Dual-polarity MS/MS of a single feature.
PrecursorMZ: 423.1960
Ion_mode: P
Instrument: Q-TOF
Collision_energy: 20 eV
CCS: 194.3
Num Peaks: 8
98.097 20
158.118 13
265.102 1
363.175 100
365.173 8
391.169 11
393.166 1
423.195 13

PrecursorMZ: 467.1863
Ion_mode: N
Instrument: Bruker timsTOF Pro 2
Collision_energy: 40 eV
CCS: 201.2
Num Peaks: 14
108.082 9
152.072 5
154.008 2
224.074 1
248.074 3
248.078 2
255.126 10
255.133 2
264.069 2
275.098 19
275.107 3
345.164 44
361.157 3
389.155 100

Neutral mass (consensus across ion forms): 422.1887 from 423.1960 as [M+H]+, 422.1881 from 467.1863 as [M+HCOO]-
1. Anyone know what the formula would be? C21H30N2O5S
2. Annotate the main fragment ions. from the [M+H]+ precursor, 391.169 C20H27N2O4S+; 363.175 C19H27N2O3S+; 158.118 C8H16NO2+; 98.097 C6H12N+
3. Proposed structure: COC(=O)C1(NC(=O)CCc2ccc(S(=O)(=O)N3CCCC3)cc2)CCCCC1
